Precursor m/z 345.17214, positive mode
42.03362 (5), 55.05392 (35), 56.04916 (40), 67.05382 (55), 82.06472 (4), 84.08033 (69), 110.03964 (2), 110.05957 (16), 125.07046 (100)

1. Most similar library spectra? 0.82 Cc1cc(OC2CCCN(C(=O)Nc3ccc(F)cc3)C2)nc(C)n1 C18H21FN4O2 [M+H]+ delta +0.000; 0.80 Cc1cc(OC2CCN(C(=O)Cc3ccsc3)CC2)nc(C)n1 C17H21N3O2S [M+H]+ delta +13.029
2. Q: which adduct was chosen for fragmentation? [M+H]+
3. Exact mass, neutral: 344.1649
4. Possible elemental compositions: C18H21FN4O2 (0.0 ppm), C14H26F2O7 (+0.6 ppm), C18H29FOS2 (+1.4 ppm), C15H22F2N4O3 (-3.3 ppm), C14H30Cl2N2O3 (+4.4 ppm); 28 CHNOPSFCl formulas within 5 ppm
5. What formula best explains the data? C18H21FN4O2
6. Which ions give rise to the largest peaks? 125.07046 C6H9N2O+; 84.08033 C5H10N+; 67.05382 C5H7+; 56.04916 C3H6N+; 55.05392 C4H7+
7. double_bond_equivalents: 10
8. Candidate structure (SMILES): CCc1cnc(OC2CCN(C(=O)Nc3ccccc3F)CC2)nc1
9. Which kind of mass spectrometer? Orbitrap ID-X
10. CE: NCE 60
